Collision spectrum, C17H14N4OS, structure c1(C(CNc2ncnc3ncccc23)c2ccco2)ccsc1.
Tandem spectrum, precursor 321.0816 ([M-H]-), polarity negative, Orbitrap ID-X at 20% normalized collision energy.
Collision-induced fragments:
145.051 (100), 158.059 (23), 163.021 (34), 321.081 (36)
